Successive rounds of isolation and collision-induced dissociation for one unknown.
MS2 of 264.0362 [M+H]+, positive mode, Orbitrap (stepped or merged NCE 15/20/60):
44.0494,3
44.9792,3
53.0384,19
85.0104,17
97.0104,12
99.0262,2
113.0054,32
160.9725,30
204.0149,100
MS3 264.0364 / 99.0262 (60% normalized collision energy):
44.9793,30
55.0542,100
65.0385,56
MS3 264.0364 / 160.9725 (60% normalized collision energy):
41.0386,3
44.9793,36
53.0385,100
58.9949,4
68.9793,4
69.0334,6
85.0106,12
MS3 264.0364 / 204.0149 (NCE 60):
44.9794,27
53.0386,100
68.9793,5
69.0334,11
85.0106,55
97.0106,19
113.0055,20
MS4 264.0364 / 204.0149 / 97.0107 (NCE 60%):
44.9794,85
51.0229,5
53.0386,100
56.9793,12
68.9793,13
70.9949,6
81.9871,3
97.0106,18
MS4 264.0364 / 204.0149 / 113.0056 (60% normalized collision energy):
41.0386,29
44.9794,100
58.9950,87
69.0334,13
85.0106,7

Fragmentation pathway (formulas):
C9H14NO4S2+, minus C4H7NO4S gives C5H7S+
C9H14NO4S2+, minus C4H9NO2 gives C5H5O2S2+
C9H14NO4S2+, minus C2H4O2 gives C7H10NO2S2+, minus C2H5NO2S gives C5H5S+
Molecular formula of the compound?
C9H13NO4S2
Canonical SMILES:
c1cc(C)sc1S(=O)(=O)N(C)CCC(=O)O
